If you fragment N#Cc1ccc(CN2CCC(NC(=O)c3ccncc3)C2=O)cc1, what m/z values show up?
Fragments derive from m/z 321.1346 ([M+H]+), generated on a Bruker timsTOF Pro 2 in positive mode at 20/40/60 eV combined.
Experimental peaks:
mz_values = [79.0416,94.0655,105.0451,116.0500,121.0764,149.0714,187.0743,321.1354]
intensity_values = [0.18,0.17,0.30,0.15,0.54,0.42,0.11,1.00]
Collision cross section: 184.0
